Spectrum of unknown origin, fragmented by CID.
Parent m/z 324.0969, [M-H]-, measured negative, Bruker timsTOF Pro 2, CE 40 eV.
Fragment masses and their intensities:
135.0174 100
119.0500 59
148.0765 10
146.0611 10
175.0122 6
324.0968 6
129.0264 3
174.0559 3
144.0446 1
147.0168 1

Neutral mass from [M-H]-: 324.0969 + 1.0073 = 325.1042 Da.
We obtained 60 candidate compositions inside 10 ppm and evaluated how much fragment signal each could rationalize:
C8H14F3N9S -1.0 ppm, 100%
C15H14F3N3O2 +1.1 ppm, 100%
C10H12FN9O3 -1.7 ppm, 100%
C13H11N9O2 +1.9 ppm, 100%
C13H19N5OS2 +3.3 ppm, 100%
No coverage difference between C15H14F3N3O2 and C13H11N9O2 was observed; formula = C15H14F3N3O2 (+1.1 ppm, RDBE 9).
The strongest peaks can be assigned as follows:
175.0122 C6H2F3N2O-, loss of C9H11NO
148.0765 C9H10NO-, loss of C6H3F3N2O
146.0611 C9H8NO-, loss of C6H5F3N2O
135.0174 C4H2F3N2-, loss of C11H11NO2
129.0264 C5H3F2N2-, loss of C10H10FNO2
119.0500 C8H7O-, loss of C7H6F3N3O
Fragments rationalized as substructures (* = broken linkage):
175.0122 *C(=O)Cn1ccc(C(F)(F)F)n1
148.0765 *N1CCc2ccc(O)cc2C1
146.0611 *N1CCc2ccc(O)cc2C1
135.0174 *n1ccc(C(F)(F)F)n1
Taken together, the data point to 1-(7-hydroxy-1,2,3,4-tetrahydroisoquinolin-2-yl)-2-[3-(trifluoromethyl)-1H-pyrazol-1-yl]ethan-1-one (C15H14F3N3O2; O=C(Cn1ccc(C(F)(F)F)n1)N1CCc2ccc(O)cc2C1).
